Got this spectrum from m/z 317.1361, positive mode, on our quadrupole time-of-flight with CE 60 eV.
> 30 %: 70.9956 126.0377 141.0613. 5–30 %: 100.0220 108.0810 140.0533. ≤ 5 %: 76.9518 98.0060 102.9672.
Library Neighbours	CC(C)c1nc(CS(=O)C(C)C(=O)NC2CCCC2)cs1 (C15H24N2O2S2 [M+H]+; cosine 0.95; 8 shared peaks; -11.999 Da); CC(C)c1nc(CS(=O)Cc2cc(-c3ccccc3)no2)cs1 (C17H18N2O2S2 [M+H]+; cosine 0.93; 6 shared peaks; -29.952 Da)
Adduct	[M+H]+
Formula	C14H24N2O2S2
Smiles	CC(C)CNC(=O)C(C)S(=O)Cc1csc(C(C)C)n1
